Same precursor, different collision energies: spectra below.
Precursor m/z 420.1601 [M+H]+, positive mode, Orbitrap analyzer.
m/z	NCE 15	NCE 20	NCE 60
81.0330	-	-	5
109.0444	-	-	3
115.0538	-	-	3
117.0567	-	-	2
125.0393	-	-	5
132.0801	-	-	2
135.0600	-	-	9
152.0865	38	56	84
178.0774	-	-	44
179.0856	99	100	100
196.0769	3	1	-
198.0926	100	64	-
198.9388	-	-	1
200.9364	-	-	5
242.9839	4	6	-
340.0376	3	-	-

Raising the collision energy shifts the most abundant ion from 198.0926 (C10H13FNO2+) to 179.0856 (C14H11+).
Deduce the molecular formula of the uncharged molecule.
C25H22FNO4
Compound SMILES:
CC(Cc1ccccc1F)(NC(=O)OCC1c2ccccc2-c2ccccc21)C(=O)O
